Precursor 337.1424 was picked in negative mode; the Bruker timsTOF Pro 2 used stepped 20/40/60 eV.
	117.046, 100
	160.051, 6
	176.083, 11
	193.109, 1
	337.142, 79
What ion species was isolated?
[M-H]-
neutral_monoisotopic_mass:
338.1491
From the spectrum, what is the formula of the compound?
C17H18N6O2
How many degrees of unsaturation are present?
12
Inferred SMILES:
Cn1nccc1C1NC(=O)CCC1NC(=O)c1cnn2ccccc12
